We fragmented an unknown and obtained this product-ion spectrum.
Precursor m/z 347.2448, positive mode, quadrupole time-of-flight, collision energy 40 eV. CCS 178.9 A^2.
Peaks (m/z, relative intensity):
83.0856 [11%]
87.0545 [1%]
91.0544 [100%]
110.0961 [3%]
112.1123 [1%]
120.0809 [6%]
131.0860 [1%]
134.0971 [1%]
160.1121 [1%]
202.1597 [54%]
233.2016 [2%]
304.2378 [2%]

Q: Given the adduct [M+H]+, what is the neutral mass? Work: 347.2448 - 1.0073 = 346.2375 Da.
Of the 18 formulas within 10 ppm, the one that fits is C19H30N4O2 (+1.9 ppm, RDBE 7).
Diagnostic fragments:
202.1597 C14H20N+, loss of C5H11N3O2
120.0809 C8H10N+, loss of C11H21N3O2
91.0544 C7H7+, loss of C12H24N4O2; benzyl/tropylium
83.0856 C6H11+, loss of C13H20N4O2
Fragment-to-structure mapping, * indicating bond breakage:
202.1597 *C1C(C)CN(Cc2ccccc2)CC1C
91.0544 *Cc1ccccc1
Final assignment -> N-(1-benzyl-3,5-dimethylpiperidin-4-yl)-2-(carbamoylamino)-N-methylpropanamide, C19H30N4O2, CC(NC(N)=O)C(=O)N(C)C1C(C)CN(Cc2ccccc2)CC1C
